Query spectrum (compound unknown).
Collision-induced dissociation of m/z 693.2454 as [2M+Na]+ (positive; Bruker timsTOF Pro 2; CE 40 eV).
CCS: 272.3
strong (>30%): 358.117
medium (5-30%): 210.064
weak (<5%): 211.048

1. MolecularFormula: C19H17N3O3
2. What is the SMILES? O=C(O)CC(NC(=O)c1ccn(-c2ccccc2)n1)c1ccccc1
